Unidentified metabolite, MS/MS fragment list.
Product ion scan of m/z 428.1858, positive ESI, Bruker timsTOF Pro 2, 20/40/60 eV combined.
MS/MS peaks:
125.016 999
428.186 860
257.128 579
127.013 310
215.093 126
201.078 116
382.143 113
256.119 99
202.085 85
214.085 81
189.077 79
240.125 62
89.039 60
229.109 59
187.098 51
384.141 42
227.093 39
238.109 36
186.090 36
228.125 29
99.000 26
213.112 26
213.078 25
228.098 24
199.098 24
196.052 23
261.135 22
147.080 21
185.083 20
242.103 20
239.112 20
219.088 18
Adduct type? [M+H]+. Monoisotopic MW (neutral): 427.1775. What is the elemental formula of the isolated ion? C22H27ClN5O2+. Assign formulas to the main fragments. 382.143 C20H21ClN5O+, 256.119 C13H14N5O+, 215.093 C11H11N4O+, 189.077 C9H9N4O+, 125.016 C7H6Cl+. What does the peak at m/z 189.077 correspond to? C9H9N4O+. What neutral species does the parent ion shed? C2H6O (ethanol) to 382.143. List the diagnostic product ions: 125.016 = chlorobenzyl. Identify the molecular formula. C22H26ClN5O2. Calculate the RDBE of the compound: 12. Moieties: ester, tertiary amine, aniline nitrogen, benzene ring, pyridine, piperazine, pyrazole. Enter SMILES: CCOC(=O)c1cnc2c(c(C)nn2C)c1N1CCN(Cc2ccc(Cl)cc2)CC1.
